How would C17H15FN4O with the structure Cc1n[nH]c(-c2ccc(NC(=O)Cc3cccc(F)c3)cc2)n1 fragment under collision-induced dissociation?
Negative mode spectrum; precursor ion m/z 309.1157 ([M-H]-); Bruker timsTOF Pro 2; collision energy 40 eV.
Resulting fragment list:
HIGH: 199.063 172.076 109.046
MID: 309.116 173.083 129.046
LOW: 156.032 128.037
CCS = 180.0
